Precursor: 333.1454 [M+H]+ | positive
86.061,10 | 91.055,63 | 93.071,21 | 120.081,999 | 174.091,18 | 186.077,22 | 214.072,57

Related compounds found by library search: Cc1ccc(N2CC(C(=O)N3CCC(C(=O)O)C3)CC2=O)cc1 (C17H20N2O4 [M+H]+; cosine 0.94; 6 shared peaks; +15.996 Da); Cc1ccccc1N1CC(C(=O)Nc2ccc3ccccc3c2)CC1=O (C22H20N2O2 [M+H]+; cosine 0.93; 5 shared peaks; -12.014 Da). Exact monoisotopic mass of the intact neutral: 332.1372. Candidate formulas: C17H26ClFOS (+1.3 ppm), C17H20N2O5 (+2.7 ppm), C17H21ClN4O (-6.8 ppm); 58 CHNOPSFCl formulas within 10 ppm. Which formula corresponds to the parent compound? C17H20N2O5. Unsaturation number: 9. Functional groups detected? carboxylic acid; amide; lactam; benzene ring; morpholine. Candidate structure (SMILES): Cc1ccc(N2CC(C(=O)N3CCOC(C(=O)O)C3)CC2=O)cc1. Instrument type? Bruker timsTOF Pro 2. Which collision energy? 40 eV. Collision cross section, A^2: 178.0.
